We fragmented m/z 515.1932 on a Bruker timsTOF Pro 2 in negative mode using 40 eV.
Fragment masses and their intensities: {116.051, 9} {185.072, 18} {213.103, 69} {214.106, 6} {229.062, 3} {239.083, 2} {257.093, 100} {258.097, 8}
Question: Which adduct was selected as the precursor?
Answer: [2M-H]-
Question: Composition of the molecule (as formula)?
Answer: C14H14N2O3
Question: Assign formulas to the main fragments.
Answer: 257.093 C14H13N2O3-; 213.103 C13H13N2O-; 185.072 C11H9N2O-; 116.051 C8H6N-
Question: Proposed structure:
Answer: O=C(NC1(C(=O)O)CCC1)c1cc2ccccc2[nH]1
Question: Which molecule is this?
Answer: 1-(1H-indole-2-amido)cyclobutane-1-carboxylic acid
